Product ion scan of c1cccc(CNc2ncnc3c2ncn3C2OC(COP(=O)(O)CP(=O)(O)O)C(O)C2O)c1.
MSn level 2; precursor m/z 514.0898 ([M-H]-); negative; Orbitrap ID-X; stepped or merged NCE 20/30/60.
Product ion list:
#	m/z (Th)	Relative (%)
1	78.959	53
2	133.039	15
3	156.946	100
4	192.990	2
5	224.094	26
6	270.977	39
7	496.077	26
8	514.087	65
